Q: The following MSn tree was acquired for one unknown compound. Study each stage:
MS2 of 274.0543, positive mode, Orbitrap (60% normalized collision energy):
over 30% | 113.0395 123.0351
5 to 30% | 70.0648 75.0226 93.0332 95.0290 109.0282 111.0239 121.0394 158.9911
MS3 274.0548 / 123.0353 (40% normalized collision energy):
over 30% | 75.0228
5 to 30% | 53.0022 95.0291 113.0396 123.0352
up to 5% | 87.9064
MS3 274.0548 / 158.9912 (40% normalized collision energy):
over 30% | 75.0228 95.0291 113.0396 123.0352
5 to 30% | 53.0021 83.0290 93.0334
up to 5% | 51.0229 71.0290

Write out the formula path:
C11H13FNO4S+, minus C8H4FO2 gives C3H9NO2S+
C11H13FNO4S+, minus C5H9NO2 gives C6H4FO2S+
ADDUCT	[M+H]+
FORMULA	C11H12FNO4S
SMILES	O=C(O)C1CCCN1S(=O)(=O)c1ccccc1F
